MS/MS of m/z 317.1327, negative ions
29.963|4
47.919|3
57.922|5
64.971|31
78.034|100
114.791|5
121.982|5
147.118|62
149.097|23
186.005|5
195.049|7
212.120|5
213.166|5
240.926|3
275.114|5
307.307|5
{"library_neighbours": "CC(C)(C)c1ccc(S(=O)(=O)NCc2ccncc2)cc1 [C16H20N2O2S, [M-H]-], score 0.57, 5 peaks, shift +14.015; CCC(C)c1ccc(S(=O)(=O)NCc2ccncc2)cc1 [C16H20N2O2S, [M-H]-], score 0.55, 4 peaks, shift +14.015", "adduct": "[M-H]-", "formula": "C17H22N2O2S", "fragments": "147.118 C11H15-, 78.034 C5H4N-, 64.971 HO2S-", "smiles": "Cc1ccc(C(C)(C)C)cc1S(=O)(=O)NCc1cccnc1", "instrument": "Bruker timsTOF Pro 2", "collision_energy": "60 eV", "ccs": "180.4"}
